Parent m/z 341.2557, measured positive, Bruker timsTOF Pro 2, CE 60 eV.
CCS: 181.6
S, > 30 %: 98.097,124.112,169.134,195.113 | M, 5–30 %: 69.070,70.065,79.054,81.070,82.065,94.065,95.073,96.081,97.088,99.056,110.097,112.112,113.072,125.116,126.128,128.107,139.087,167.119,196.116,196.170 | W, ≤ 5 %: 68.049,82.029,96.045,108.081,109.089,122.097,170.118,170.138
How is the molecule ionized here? [M+H]+
Top-ranked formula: C17H32N4O3
Elucidated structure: CNC(=O)NC(=O)C(C)N1CCC(CN2CC(C)OC(C)C2)CC1
